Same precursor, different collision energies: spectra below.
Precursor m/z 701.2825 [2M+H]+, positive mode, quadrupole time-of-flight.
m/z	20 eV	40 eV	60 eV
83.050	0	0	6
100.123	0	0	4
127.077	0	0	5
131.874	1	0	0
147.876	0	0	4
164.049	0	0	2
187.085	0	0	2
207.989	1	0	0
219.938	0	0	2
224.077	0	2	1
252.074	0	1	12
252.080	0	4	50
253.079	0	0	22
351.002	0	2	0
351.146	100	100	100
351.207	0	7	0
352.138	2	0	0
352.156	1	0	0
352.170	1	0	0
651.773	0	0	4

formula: C19H18N4O3
smiles: Cn1c(=O)[nH]c2ncc(-c3cccc(C(=O)NC4C5COCC54)c3)cc21
name: 3-{1-methyl-2-oxo-1H,2H,3H-imidazo[4,5-b]pyridin-6-yl}-N-[(1R,5S,6R)-3-oxabicyclo[3.1.0]hexan-6-yl]benzamide
